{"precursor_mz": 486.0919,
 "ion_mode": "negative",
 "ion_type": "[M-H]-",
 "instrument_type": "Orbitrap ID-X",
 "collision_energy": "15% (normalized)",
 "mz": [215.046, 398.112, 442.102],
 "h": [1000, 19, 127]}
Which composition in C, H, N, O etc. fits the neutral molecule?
C23H16F3N3O6
Assign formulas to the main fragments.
442.102 C22H15F3N3O4-
Precursor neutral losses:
CO2 (carbon dioxide) to 442.102
Connectivity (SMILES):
Cn1c(=O)oc2cc(-n3cc(C(=O)O)c(=O)n(C4CCc5c4cccc5C(F)(F)F)c3=O)ccc21
Proper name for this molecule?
Fulacimstat
